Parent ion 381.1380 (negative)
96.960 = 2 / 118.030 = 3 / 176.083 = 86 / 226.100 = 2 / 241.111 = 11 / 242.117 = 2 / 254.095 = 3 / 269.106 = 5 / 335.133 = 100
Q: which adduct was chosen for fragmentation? [M+HCOO]-. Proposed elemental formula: C16H18F2N4O2. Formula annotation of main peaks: 335.133 C16H17F2N4O2-, 176.083 C9H10N3O-. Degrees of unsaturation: 9. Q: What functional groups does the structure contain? amide, pyridine, pyrazole. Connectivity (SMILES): O=C(Nc1cc(C2CCCC2)[nH]n1)c1ccc(OCC(F)F)nc1. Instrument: Orbitrap ID-X. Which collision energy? merged NCE 20/60.
